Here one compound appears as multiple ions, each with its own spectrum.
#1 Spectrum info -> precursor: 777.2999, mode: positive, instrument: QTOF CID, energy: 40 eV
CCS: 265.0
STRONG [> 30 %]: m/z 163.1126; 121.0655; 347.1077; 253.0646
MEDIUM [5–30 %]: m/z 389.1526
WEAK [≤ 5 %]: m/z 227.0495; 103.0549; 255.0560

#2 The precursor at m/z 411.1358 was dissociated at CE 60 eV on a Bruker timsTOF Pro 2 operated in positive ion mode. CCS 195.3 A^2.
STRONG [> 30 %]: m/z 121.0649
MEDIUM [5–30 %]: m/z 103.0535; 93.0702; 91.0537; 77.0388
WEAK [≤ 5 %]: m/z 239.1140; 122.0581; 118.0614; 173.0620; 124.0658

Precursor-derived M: 388.1463 from 777.2999 as [2M+H]+; 388.1466 from 411.1358 as [M+Na]+.
Question: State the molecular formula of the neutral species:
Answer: C20H24N2O4S
Question: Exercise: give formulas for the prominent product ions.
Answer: from the [2M+H]+ precursor, 163.1126 C11H15O+; 121.0655 C8H9O+
Question: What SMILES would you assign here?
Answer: CC(C)Oc1ccc(C(C)NS(=O)(=O)c2ccc3c(c2)C(=O)NCC3)cc1
